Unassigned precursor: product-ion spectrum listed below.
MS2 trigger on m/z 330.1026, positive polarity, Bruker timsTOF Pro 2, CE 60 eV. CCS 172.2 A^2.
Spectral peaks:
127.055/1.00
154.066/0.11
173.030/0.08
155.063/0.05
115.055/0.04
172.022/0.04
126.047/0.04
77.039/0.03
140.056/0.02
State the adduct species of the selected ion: [M+H]+. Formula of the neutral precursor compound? C15H15N5O2S. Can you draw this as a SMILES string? CCCn1nnnc1CN1c2cccc3cccc(c23)S1(=O)=O.
